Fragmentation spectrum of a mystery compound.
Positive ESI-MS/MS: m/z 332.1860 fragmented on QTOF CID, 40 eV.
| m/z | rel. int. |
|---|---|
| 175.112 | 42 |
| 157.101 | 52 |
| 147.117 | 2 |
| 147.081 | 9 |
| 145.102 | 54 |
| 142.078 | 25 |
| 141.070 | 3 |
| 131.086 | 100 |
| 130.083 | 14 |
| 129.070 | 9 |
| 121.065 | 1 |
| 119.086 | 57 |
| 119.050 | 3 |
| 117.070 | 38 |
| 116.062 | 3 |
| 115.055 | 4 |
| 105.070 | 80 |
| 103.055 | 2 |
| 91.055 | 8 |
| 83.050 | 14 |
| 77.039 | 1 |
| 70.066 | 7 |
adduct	[M+H]+
neutral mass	331.1784
precursor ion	C19H26NO4+
fragments	175.112 C12H15O+, 157.101 C12H13+, 145.102 C11H13+, 142.078 C11H10+, 131.086 C10H11+, 119.086 C9H11+, 117.070 C9H9+, 105.070 C8H9+
formula	C19H25NO4
rdbe	8
groups	carboxylic acid; amide; benzene ring; pyrrolidine
smiles	C1CC(C(=O)N2CCCC2CC(=O)O)(c2ccccc2C)CCO1
name	2-{1-[4-(2-methylphenyl)oxane-4-carbonyl]pyrrolidin-2-yl}acetic acid
